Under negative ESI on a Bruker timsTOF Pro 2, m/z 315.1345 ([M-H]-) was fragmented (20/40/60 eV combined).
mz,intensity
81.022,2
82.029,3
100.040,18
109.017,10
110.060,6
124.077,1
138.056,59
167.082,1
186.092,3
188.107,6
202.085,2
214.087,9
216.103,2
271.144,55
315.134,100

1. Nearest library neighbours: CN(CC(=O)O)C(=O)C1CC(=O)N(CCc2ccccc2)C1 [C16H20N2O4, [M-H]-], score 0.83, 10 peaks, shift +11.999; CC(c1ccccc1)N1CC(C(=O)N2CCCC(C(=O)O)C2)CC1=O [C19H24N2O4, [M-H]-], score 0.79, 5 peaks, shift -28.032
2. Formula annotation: C17H20N2O4
3. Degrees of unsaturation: 9
4. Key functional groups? carboxylic acid, amide, lactam, benzene ring
5. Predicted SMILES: Cc1ccc(CN2CC(C(=O)NC3(C(=O)O)CC3)CC2=O)cc1
